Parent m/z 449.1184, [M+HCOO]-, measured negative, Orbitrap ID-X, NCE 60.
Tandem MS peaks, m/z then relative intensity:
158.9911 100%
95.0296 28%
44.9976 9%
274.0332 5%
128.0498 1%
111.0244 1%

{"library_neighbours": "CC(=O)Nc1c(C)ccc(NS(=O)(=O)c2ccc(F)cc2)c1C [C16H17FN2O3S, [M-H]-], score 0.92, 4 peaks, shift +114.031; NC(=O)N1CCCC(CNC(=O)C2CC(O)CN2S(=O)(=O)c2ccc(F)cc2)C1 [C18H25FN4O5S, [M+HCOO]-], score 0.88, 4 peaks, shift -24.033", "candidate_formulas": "C10H19F3N8O4S (0.0 ppm), C20H21FN2O4S (-1.0 ppm), C10H17ClF4N10O (-2.3 ppm), C28H17FO2 (-2.6 ppm), C9H22F5N6O2PS (+4.8 ppm); 96 CHNOPSFCl formulas within 5 ppm", "formula": "C20H21FN2O4S", "fragments": "95.0296 C6H4F-", "smiles": "COCCCNC(=O)Cn1cc(S(=O)(=O)c2ccc(F)cc2)c2ccccc21"}
